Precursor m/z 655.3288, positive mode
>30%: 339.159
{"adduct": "[2M+Na]+", "formula": "C17H21FN4O", "fragments": "339.159 C17H21FN4NaO+", "instrument": "Bruker timsTOF Pro 2", "collision_energy": "20/40/60 eV combined", "ccs": "244.2"}
